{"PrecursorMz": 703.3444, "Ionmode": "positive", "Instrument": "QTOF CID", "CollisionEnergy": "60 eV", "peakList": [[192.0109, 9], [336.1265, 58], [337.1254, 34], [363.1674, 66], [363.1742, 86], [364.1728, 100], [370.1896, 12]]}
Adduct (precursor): [2M+Na]+. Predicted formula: C20H24N2O3. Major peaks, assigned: 363.1674 C20H24N2NaO3+. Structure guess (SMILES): Cc1cc(C)c(C(=O)NC2CCN(C(=O)CCc3ccccc3)C2)o1.
